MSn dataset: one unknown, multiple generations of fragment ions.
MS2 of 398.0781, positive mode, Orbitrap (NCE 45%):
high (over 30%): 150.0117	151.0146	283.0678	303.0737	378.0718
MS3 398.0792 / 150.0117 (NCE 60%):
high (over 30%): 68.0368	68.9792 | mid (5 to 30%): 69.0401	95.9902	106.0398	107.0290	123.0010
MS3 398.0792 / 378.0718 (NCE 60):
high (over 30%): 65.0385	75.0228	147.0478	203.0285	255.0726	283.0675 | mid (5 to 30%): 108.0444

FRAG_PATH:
C17H15F3N3O3S+, minus FH gives C17H14F2N3O3S+
Question: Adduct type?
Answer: [M+H]+
Question: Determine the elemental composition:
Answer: C17H14F3N3O3S
Question: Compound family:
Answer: Pyrazoles
Question: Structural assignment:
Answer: COc1ccc(-c2cc(C(F)F)nn2-c2ccc(S(N)(=O)=O)cc2)cc1F
Question: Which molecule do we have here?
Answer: Deracoxib
